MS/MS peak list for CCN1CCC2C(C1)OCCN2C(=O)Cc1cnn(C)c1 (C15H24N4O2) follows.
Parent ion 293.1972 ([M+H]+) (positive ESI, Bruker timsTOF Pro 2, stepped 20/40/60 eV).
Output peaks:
Major [> 30 %]: 95.061 [C5H7N2+] 293.198 [C15H25N4O2+]. Moderate [5–30 %]: 110.097 [C7H12N+] 166.098 [C8H12N3O+] 171.150 [C9H19N2O+]. Minor [≤ 5 %]: 80.050 [C5H6N+] 82.065 [C5H8N+] 98.097 [C6H12N+] 100.076 [C5H10NO+] 108.081 [C7H10N+] 114.092 [C6H12NO+] 123.056 [C6H7N2O+].
Collision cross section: 171.3
